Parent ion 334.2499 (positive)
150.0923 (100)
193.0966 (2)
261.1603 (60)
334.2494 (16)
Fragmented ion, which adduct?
[M+H]+
Formula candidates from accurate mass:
C19H31N3O2 (+3.0 ppm), C14H32ClN7 (+5.6 ppm), C12H28FN9O (+7.6 ppm); 10 CHNOPSFCl formulas within 10 ppm
Based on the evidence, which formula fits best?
C19H31N3O2
Assign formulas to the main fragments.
261.1603 C15H21N2O2+, 150.0923 C9H12NO+
NEUTRAL_LOSSES:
C4H11N (diethylamine) to 261.1603
Substructure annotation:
methoxy, tertiary amine, urea, benzene ring
Compound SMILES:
CCN(CC)C(CNC(=O)NC1CCCC1)c1cccc(OC)c1
Which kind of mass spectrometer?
Bruker timsTOF Pro 2
Collision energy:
20 eV
Collision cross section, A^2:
185.4
